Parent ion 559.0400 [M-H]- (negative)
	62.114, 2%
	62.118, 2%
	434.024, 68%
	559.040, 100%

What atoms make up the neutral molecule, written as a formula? C25H16Cl2F6N2O2. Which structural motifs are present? phenol; benzene ring; pyrazole; trifluoromethyl; aryl chloride. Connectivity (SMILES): Cn1nc(C(F)(F)F)cc1-c1ccc(OCc2ccc(Cl)cc2)c(-c2ccc(Cl)c(C(F)(F)F)c2)c1O. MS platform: Orbitrap ID-X. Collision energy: NCE 20.
